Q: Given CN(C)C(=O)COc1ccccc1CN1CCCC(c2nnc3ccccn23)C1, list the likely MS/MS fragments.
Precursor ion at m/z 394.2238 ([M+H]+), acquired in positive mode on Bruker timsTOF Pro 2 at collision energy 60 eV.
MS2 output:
moz <- c(164.1072, 148.0756, 146.0712, 121.0651, 93.0701, 91.0544, 86.0604, 77.0388)
ab <- c(9, 3, 4, 68, 20, 100, 46, 5)
label <- c("C10H14NO+", "C9H10NO+", "C8H8N3+", "C8H9O+", "C7H9+", "C7H7+", "C4H8NO+", "C6H5+")
Collision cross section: 197.4
